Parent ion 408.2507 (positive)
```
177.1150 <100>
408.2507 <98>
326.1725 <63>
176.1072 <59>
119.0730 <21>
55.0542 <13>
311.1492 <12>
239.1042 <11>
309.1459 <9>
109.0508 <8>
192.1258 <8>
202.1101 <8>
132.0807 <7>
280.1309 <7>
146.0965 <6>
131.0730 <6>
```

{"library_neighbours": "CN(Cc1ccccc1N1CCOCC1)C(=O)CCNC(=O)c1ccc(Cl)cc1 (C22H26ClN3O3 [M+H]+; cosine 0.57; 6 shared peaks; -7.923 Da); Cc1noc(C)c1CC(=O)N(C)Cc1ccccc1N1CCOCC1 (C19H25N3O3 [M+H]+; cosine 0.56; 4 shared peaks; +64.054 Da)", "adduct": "[M+H]+", "candidate_formulas": "C22H29N7O (+0.2 ppm), C14H30F5N7O (+0.5 ppm), C16H34ClF4N5 (-1.1 ppm), C27H31F2N (+2.4 ppm), C19H35F2N3O2S (+4.0 ppm); 24 CHNOPSFCl formulas within 5 ppm", "formula": "C22H29N7O", "smiles": "Cc1cc(N2CCOCC2)ccc1Nc1nc(NC2CCCCC2)c2[nH]cnc2n1", "instrument": "Orbitrap ID-X", "collision_energy": "merged NCE 20/60"}
